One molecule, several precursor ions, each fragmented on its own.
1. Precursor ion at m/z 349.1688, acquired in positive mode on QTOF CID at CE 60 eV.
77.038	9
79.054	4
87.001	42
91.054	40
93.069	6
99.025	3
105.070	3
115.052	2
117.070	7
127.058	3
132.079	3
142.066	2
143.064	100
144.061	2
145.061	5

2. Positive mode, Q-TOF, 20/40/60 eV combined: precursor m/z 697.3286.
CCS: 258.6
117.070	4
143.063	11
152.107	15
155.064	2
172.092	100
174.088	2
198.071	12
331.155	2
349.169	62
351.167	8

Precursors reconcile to 348.1615 from 349.1688 as [M+H]+, 348.1607 from 697.3286 as [2M+H]+.
1. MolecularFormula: C17H24N4O2S
2. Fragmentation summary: from the [M+H]+ precursor, 143.064 C6H11N2S+; 117.070 C9H9+; 91.054 C7H7+; 87.001 C2H3N2S+; 77.038 C6H5+
3. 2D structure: CC(C)(C)c1nnc(CNC(=O)NC(CO)Cc2ccccc2)s1
